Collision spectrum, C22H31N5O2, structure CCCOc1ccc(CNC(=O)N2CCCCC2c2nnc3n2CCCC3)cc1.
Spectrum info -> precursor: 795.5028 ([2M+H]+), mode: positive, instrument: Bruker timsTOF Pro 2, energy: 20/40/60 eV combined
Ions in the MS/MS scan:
124.088 0.249 C6H10N3+
207.161 0.254 C11H19N4+
398.257 1.000 C22H32N5O2+
